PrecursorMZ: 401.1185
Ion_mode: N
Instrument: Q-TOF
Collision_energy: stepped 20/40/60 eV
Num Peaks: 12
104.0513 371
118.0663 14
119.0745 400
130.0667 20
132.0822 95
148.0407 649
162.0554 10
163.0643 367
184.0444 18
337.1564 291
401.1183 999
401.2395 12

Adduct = [M-H]-
Neutral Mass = 402.1249
Precursor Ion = C20H21N2O5S-
Fragments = 148.0407 C8H6NO2-; 119.0745 C8H9N-; 104.0513 C7H6N-
Formula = C20H22N2O5S
Rdbe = 11
Groups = ester, amide, sulfonamide, benzene ring
Smiles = CCNS(=O)(=O)c1ccc(C(=O)OCC(=O)N2CCCc3ccccc32)cc1
Name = 2-oxo-2-(1,2,3,4-tetrahydroquinolin-1-yl)ethyl 4-(ethylsulfamoyl)benzoate
